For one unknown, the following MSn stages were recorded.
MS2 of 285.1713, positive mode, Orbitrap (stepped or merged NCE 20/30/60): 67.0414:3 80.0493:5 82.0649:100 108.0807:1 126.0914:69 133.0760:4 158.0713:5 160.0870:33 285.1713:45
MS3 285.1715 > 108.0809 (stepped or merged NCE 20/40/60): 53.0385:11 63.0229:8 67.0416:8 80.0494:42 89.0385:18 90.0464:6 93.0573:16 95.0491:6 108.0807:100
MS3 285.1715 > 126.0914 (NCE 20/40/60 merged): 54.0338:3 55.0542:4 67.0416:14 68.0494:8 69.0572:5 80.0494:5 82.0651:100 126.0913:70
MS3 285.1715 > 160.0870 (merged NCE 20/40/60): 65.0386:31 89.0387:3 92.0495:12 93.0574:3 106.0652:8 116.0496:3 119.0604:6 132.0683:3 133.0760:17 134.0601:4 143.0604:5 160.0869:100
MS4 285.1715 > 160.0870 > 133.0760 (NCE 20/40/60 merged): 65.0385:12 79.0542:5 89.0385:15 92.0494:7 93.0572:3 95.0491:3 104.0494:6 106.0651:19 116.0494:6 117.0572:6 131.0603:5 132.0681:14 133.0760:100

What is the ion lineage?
C16H21N4O+ -(C9H11N3O)-> C7H10N+
C16H21N4O+ -(C9H9N3)-> C7H12NO+
C16H21N4O+ -(C7H11NO)-> C9H10N3+ -(CHN)-> C8H9N2+
{"adduct": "[M+H]+", "formula": "C16H20N4O", "smiles": "O=C(CCC1CCNC1)Nc1ccc(-n2cccn2)cc1"}
